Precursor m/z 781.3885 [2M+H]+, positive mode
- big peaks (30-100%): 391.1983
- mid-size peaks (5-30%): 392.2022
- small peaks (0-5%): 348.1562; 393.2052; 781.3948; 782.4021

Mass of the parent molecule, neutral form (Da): 390.1903. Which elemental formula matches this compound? C19H26N4O5. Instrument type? Bruker timsTOF Pro 2. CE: 20 eV. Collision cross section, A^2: 276.9.
